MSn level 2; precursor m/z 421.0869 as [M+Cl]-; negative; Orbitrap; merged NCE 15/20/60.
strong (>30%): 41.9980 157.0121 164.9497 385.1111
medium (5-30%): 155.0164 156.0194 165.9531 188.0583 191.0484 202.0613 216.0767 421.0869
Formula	C19H16F2N4O3
Precursor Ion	C19H16ClF2N4O3-
Fragments	385.1111 C19H15F2N4O3-; 202.0613 C10H8N3O2-; 41.9980 CNO-
Smiles	O=C(Cn1cc(-c2nc(C3CC3)no2)ccc1=O)NCc1ccc(F)cc1F
